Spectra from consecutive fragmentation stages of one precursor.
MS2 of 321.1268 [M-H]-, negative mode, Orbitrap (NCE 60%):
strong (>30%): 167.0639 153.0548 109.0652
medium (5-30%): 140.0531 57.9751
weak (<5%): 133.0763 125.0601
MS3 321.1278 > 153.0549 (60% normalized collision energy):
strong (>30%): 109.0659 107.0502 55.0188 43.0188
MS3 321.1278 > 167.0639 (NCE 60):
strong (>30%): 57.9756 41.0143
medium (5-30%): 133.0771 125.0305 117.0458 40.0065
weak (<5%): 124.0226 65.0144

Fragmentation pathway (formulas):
C16H21N2O3S- -(C8H12N2S)-> C8H9O3-
C16H21N2O3S- -(C8H10O3)-> C8H11N2S-
{"formula": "C16H22N2O3S", "smiles": "CC1CCc2nc(NC(=O)C3CCCCC3C(=O)O)sc2C1", "name": "2-[(6-methyl-4,5,6,7-tetrahydro-1,3-benzothiazol-2-yl)carbamoyl]cyclohexanecarboxylic acid"}
